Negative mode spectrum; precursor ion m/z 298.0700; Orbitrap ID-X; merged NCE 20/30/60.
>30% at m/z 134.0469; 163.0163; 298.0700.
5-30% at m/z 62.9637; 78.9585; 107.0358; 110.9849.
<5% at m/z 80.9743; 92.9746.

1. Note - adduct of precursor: [M-H]-
2. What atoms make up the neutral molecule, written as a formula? C10H14N5O4P
3. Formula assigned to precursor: C10H13N5O4P-
4. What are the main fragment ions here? 163.0163 C5H8O4P-, 134.0469 C5H4N5-, 110.9849 CH4O4P-, 80.9743 H2O3P-, 78.9585 O3P-, 62.9637 O2P-
5. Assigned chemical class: Imidazopyrimidines / Purines and purine derivatives
6. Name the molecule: Besifovir
7. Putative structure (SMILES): Nc1ncc2ncn(CC3(OCP(=O)(O)O)CC3)c2n1
